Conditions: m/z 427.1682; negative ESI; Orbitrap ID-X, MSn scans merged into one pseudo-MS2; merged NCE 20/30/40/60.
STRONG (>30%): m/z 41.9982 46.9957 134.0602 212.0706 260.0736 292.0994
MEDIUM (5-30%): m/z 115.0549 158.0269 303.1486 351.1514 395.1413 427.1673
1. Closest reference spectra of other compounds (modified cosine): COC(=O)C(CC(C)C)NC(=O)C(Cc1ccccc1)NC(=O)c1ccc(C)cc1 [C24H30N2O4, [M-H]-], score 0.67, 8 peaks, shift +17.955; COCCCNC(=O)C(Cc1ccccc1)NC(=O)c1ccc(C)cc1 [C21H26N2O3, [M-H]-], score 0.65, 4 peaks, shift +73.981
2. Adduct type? [M-H]-
3. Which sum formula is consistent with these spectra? C23H28N2O4S
4. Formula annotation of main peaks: 134.0602 C8H8NO-, 46.9957 CH3S-, 41.9982 CNO-
5. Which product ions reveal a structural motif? 41.9982 = cyanate
6. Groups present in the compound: ester, amide, methoxy, thioether, benzene ring
7. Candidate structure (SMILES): COC(=O)C(CCSC)NC(=O)C(Cc1ccccc1)NC(=O)c1ccc(C)cc1
